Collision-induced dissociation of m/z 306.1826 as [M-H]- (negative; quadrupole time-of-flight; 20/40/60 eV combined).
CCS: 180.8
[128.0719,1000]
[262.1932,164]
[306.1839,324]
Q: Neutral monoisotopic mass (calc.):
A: 307.1896
Q: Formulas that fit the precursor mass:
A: C16H25N3O3 (+0.9 ppm), C14H30NO4P (-4.5 ppm), C12H21N9O (+9.7 ppm); 14 CHNOPSFCl formulas within 10 ppm
Q: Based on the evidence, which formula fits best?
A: C16H25N3O3
Q: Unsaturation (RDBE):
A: 6
Q: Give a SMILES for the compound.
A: CCc1nn(C)c(CC)c1CC(=O)N1CC(C)C(C(=O)O)C1
